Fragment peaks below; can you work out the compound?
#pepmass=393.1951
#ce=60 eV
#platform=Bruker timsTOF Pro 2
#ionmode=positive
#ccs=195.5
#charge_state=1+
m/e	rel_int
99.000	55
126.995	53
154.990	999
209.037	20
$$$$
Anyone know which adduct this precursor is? [M+H]+
Which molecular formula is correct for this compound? C21H29ClN2O3
Elucidated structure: C1COCCN1CC1CCCN(C(=O)c2ccc(OC3CCC3)cc2Cl)C1
